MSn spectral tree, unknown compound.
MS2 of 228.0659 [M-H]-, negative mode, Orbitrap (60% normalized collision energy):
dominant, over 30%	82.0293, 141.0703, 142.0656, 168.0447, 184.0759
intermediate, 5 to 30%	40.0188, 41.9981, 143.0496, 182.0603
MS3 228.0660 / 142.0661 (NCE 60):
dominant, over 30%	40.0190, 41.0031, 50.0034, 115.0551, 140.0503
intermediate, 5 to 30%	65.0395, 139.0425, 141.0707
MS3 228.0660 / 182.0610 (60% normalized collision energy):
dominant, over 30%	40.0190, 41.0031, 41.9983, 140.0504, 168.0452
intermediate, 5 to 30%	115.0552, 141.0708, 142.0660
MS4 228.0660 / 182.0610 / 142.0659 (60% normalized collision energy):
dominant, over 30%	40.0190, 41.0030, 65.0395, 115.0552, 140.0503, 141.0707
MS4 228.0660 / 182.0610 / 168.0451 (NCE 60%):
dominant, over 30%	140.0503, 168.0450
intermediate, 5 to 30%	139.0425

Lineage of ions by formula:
C13H10NO3-, minus C3H2O3 gives C10H8N-
C13H10NO3-, minus CH2O2 gives C12H8NO-, minus C2O gives C10H8N-
C13H10NO3-, minus CH2O2 gives C12H8NO-, minus CH2 gives C11H6NO-
What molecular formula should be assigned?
C13H11NO3
Output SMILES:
Cc1[nH]c(=O)c(C(=O)O)cc1-c1ccccc1
